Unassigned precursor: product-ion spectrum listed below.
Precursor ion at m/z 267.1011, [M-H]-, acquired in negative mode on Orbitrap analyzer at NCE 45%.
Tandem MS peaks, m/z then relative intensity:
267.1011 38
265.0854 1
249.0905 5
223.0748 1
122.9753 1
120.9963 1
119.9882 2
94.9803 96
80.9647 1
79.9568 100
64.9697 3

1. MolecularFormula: C9H20N2O5S
2. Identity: HEPPSO
3. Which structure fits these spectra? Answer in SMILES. C1CN(CCO)CCN1CC(O)CS(=O)(=O)O
